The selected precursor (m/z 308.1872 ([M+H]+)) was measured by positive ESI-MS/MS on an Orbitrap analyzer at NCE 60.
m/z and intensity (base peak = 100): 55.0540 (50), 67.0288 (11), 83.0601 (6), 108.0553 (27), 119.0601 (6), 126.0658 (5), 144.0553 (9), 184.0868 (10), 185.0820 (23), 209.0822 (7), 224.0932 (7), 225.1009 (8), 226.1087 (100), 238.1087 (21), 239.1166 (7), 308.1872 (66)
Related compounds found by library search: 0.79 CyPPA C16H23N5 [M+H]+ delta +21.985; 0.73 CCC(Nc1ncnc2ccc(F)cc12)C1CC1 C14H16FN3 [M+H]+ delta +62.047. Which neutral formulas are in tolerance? C18H21N5 (+0.7 ppm), C10H22F5N5 (+1.3 ppm), C15H30FNS2 (-1.5 ppm), C15H22FN5O (-3.0 ppm); 6 CHNOPSFCl formulas within 5 ppm. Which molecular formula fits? C18H21N5. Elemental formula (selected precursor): C18H22N5+. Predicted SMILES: Cc1cc(N2CCCCC2C)n2nc(-c3ccccc3)nc2n1. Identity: 2-METHYL-1-{5-METHYL-2-PHENYL-[1,2,4]TRIAZOLO[1,5-A]PYRIMIDIN-7-YL}PIPERIDINE.
